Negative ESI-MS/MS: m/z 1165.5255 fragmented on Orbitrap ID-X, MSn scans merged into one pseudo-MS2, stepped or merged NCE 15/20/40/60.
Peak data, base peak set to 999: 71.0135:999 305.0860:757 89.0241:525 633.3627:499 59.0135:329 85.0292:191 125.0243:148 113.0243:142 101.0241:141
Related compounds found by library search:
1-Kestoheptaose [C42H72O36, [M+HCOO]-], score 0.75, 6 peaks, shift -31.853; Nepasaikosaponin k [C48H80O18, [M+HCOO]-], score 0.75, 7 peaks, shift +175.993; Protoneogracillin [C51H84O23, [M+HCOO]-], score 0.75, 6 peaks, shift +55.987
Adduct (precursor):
[M+HCOO]-
Mass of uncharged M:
1120.5302
Suggest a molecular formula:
C53H84O25
What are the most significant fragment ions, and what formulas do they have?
633.3627 C35H53O10-; 89.0241 C3H5O3-; 71.0135 C3H3O2-
What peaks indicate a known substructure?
113.0243 = hexuronic-acid or hexose ring fragment, 59.0135 = acetate or sugar cross-ring ion
What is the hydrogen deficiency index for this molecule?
12
What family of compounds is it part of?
Prenol lipids / Terpene glycosides
Biosynthesis-based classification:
Terpenoids / Triterpenoids
Which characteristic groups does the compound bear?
carboxylic acid, ester, alcohol, glycoside
Report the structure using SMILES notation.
CC1(C)CCC2(C(=O)OC3OC(COC4OC(CO)C(O)C(O)C4O)C(O)C(OC4OC(CO)C(O)C(O)C4O)C3O)C(O)CC3(C)C(=CCC4C5(C)CCC(OC6OCC(O)C(O)C6O)C(C)(C(=O)O)C5CCC43C)C2C1
Exam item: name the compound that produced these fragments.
Saponarioside G
Reported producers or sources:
Saponaria officinalis
